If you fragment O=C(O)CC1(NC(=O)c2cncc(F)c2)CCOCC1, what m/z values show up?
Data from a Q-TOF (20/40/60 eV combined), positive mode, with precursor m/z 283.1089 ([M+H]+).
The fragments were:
Big peaks (30-100%): m/z 98.040 [C5H5FN+], 141.046 [C6H6FN2O+], 283.109 [C13H16FN2O4+]
Mid-size peaks (5-30%): m/z 96.025 [C5H3FN+], 124.020 [C6H3FNO+], 223.088 [C11H12FN2O2+]
Small peaks (0-5%): m/z 71.030, 78.034, 113.060 [C6H9O2+], 125.060 [C7H9O2+], 205.077 [C11H10FN2O+]
CCS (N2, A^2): 167.6
